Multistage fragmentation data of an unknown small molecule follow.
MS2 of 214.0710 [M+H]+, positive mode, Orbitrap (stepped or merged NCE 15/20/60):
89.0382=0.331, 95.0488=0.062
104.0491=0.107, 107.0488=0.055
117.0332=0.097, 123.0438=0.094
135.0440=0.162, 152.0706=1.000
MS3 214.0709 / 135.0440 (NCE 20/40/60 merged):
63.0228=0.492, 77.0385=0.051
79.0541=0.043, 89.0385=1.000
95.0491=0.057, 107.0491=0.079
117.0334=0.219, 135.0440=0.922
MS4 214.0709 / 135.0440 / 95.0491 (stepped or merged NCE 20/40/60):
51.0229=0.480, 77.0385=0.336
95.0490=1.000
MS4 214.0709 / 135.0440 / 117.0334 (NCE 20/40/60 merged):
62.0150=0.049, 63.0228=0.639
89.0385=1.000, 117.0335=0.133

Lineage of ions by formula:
C9H12NO5+, minus CH5NO3 gives C8H7O2+, minus C2O gives C6H7O+
C9H12NO5+, minus CH5NO3 gives C8H7O2+, minus H2O gives C8H5O+
Formula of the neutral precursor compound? C9H11NO5
Class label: Organic acids and derivatives > Carboxylic acids and derivatives > Amino acids, peptides, and analogues
Structure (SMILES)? NC(C(=O)O)C(O)c1ccc(O)c(O)c1
Chemical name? droxidopa
